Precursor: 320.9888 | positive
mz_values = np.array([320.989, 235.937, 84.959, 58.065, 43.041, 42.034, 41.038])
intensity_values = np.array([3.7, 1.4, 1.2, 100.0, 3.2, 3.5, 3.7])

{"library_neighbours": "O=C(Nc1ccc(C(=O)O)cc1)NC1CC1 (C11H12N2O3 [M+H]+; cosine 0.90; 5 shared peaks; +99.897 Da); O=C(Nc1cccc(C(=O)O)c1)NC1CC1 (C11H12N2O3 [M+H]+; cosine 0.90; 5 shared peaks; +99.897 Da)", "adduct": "[M+H]+", "formula": "C10H10FIN2O", "fragments": "58.065 C3H8N+; 43.041 C2H5N+; 42.034 C2H4N+; 41.038 C3H5+", "name": "1-Cyclopropyl-3-(2-fluoro-4-iodophenyl)urea", "smiles": "O=C(Nc1ccc(I)cc1F)NC1CC1", "instrument": "Orbitrap ID-X", "collision_energy": "NCE 15/20/60 merged"}
